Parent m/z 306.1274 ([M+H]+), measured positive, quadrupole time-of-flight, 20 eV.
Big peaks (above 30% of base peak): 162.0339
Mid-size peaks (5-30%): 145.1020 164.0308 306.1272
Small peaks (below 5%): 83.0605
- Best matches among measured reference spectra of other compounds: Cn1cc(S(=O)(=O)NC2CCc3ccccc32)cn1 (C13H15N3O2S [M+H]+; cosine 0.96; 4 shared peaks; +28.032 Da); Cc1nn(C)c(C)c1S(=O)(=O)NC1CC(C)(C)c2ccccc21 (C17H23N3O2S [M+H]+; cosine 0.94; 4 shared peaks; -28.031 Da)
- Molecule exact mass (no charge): 305.1198
- Formulas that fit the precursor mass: C7H21ClFN7OS (+0.1 ppm), C15H19N3O2S (+1.1 ppm), C12H20FN3O3S (-2.7 ppm), C12H17F6NO (-4.3 ppm), C8H19F3N5O2P (-8.9 ppm); 40 CHNOPSFCl formulas within 10 ppm
- From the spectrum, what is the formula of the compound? C15H19N3O2S
- Top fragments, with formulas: 145.1020 C11H13+; 83.0605 C4H7N2+
- Structure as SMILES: Cn1cc(S(=O)(=O)NC2CC(C)(C)c3ccccc32)cn1
